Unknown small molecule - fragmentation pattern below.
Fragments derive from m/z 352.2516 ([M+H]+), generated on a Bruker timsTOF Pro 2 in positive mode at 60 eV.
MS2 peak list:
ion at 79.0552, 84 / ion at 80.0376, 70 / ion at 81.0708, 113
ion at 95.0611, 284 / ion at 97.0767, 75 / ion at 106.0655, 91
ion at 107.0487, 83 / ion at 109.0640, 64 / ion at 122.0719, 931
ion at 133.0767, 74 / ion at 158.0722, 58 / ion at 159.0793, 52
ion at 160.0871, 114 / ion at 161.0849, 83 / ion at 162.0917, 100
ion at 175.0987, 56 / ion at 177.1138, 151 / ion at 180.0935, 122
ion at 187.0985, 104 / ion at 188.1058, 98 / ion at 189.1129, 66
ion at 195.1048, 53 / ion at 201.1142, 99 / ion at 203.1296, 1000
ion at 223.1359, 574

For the [M+H]+ case the neutral comes to 352.2516 - 1.0073 = 351.2443 Da.
Elemental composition C18H30FN5O (+2.5 ppm, RDBE 6), picked from 15 formulas within 10 ppm.
Annotated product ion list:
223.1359 C11H16FN4+, loss of C7H15NO
203.1296 C11H15N4+, loss of C7H16FNO
180.0935 C9H11FN3+, loss of C9H20N2O
177.1138 C9H13N4+, loss of C9H18FNO
160.0871 C9H10N3+, loss of C9H21FN2O
107.0487 C7H7O+, loss of C11H24FN5
106.0655 C7H8N+, loss of C11H23FN4O
97.0767 C5H9N2+, loss of C13H22FN3O
81.0708 C6H9+, loss of C12H22FN5O
Best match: COC1CCC(NCC2CC(F)CN2c2ccnc(N(C)C)n2)CC1 [C18H30FN5O]
